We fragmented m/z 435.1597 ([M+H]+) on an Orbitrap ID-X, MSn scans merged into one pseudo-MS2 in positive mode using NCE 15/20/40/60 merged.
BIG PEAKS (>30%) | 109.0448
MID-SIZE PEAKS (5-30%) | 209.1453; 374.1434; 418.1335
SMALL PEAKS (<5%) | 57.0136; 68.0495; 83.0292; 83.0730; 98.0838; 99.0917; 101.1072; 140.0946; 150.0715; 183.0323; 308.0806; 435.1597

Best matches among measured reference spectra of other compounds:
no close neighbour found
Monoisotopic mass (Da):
434.1521
Which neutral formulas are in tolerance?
C21H24ClFN4O3 (+0.8 ppm), C17H29ClF2O8 (+1.2 ppm), C19H28F6S2 (-2.9 ppm), C11H24F2N8O6S (+3.8 ppm), C14H26F3N4O6P (-4.1 ppm); 112 CHNOPSFCl formulas within 5 ppm
Which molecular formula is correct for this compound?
C21H24ClFN4O3
What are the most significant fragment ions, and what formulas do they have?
418.1335 C21H22ClFN3O3+; 374.1434 C20H22ClFN3O+; 209.1453 C12H18FN2+; 109.0448 C7H6F+
Anything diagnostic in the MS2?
109.0448 = fluorobenzyl
Class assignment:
N-phenylureas
Functional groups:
amide; tertiary amine; urea; benzene ring; piperazine; aryl fluoride; aryl chloride
Translate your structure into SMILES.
N1(C(=O)COc2ccc(Cl)cc2NC(N)=O)CCN(Cc2ccc(F)cc2)CC1C
